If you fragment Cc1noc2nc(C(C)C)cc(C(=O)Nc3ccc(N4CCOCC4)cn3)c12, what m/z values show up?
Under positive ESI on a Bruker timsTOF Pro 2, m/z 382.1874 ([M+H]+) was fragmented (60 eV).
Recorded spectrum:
78.034	100
80.050	32
92.050	52
93.045	24
106.030	71
107.061	25
119.061	31
120.058	38
121.064	91
135.093	27
163.087	53
175.087	30
